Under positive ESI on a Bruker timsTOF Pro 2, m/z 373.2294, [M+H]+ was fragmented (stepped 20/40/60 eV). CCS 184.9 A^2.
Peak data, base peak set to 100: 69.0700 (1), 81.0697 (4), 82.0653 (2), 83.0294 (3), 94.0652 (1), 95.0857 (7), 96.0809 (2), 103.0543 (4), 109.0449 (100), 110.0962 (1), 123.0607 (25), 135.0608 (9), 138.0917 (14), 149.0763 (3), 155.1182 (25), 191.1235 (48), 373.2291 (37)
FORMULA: C22H29FN2O2
SMILES: O=C1CCC(NC(=O)C2(Cc3cccc(F)c3)CCCCC2)C2(CCC2)N1
